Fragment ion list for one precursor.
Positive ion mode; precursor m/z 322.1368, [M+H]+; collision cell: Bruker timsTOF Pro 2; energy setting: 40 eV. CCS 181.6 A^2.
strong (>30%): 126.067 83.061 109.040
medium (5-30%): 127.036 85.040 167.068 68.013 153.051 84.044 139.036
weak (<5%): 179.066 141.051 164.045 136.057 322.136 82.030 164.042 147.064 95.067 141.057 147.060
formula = C16H17F2N3O2
groups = amide, benzene ring, pyrazole, aryl fluoride
smiles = Cc1[nH]ncc1C(=O)NC1(c2ccc(F)cc2F)CCOCC1
